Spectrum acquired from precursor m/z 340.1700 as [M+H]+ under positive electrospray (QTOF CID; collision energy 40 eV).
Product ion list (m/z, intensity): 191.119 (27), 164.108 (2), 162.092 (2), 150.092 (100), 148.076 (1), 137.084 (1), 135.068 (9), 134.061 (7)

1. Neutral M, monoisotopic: 339.1617
2. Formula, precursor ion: C16H26N3O3S+
3. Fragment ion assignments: 191.119 C11H15N2O+; 150.092 C9H12NO+; 135.068 C8H9NO+
4. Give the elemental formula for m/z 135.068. C8H9NO+
5. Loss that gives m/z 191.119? C5H11NO2S
6. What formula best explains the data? C16H25N3O3S
7. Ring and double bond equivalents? 6
8. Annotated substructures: methoxy; aniline nitrogen; sulfonamide; benzene ring; piperidine; piperazine
9. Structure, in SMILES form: COc1ccccc1N1CCN(S(=O)(=O)N2CCCCC2)CC1
10. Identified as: 1-(2-methoxyphenyl)-4-(piperidine-1-sulfonyl)piperazine
